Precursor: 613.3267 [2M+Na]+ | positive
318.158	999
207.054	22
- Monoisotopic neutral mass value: 295.1685
- What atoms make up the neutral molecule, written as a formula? C18H21N3O
- Give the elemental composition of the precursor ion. C36H42N6NaO2+
- Structure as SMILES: C=CC1CCN(C(=O)NCc2cccc3cccnc23)CC1
- Common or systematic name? 4-ethenyl-N-[(quinolin-8-yl)methyl]piperidine-1-carboxamide
- Which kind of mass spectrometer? Bruker timsTOF Pro 2
- Which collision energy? 40 eV
- Collision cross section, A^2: 248.2
